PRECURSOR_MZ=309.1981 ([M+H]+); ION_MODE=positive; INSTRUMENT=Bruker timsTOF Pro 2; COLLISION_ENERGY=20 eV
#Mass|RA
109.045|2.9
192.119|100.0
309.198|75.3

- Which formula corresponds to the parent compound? C17H25FN2O2
- Annotate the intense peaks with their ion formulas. 192.119 C12H15FN+
- Output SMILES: OC1(CNC2CCN(Cc3cccc(F)c3)CC2)CCOC1
